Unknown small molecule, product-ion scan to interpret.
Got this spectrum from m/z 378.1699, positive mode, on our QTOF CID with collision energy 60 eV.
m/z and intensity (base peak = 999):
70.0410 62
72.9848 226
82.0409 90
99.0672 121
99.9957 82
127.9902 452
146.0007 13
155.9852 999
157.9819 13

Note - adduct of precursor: [M+H]+. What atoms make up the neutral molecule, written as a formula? C18H24ClN5O2. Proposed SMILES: CC(C)n1cnnc1CNC(=O)c1cnc(OC2CCCCC2)c(Cl)c1.
